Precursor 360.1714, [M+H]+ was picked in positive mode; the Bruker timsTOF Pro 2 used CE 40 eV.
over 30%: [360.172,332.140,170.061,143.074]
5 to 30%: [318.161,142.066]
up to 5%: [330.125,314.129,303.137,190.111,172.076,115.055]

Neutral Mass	359.1634
Precursor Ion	C22H22N3O2+
Fragments	332.140 C20H18N3O2+; 170.061 C11H8NO+; 143.074 C10H9N+
Neutral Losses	C2H4 (ethylene) to 332.140
Formula	C22H21N3O2
Rdbe	14
Groups	amide, lactam, benzene ring, pyridine
Smiles	CCN1C(=O)CCc2cc(NC(=O)c3ccc4nc(C)ccc4c3)ccc21
Name	N-(1-ethyl-2-oxo-1,2,3,4-tetrahydroquinolin-6-yl)-2-methylquinoline-6-carboxamide
